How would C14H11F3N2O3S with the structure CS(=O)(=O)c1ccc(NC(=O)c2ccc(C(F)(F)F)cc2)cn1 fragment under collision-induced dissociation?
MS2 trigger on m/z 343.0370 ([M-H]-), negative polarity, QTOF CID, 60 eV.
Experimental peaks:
90.0218:8 91.0303:74[C5H3N2-] 92.0130:7 118.0172:16[C6H2N2O-] 119.0257:23 135.0204:10 145.0263:26[C7H4F3-] 164.0318:35 184.0384:29 195.0359:19 235.0499:100[C12H6F3N2-] 263.0445:99[C13H6F3N2O-]
Ion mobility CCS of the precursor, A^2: 174.8
